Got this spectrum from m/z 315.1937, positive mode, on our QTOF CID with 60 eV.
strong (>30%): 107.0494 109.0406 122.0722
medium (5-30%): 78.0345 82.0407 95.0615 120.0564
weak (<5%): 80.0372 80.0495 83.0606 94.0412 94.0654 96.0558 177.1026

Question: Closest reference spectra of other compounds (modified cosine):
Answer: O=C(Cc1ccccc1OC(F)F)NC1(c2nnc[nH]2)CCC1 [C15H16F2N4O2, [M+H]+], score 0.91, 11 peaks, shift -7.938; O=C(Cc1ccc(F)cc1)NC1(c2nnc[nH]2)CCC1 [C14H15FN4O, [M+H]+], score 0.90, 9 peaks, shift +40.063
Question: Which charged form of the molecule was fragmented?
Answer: [M+H]+
Question: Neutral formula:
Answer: C16H22N6O
Question: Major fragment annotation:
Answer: 122.0722 C6H8N3+; 120.0564 C6H6N3+; 109.0406 C5H5N2O+; 82.0407 C3H4N3+; 80.0495 C5H6N+; 78.0345 C5H4N+
Question: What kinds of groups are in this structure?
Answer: amide, pyrazole
Question: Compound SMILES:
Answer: n1(C(C)C2CC2)nc(C(=O)NC2(c3nnc[nH]3)CCC2)cc1C
